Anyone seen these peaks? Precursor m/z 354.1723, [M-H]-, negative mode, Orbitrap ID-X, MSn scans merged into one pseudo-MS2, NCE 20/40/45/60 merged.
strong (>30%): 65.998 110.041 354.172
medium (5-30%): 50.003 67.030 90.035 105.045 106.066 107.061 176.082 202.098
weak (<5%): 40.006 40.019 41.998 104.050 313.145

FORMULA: C19H22FN5O
SMILES: N#CC1C(=O)NC(N2CCN(c3ccccc3F)CC2)=NC12CCCC2
NAME: 7-[4-(2-fluorophenyl)-1-piperazinyl]-9-oxo-6,8-diazaspiro[4.5]dec-7-ene-10-carbonitrile
